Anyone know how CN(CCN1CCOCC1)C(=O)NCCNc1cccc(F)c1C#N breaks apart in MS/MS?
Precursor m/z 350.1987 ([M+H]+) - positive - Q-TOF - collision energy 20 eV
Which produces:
strong (>30%): 145.1343 263.1311 350.1991
medium (5-30%): 114.0916
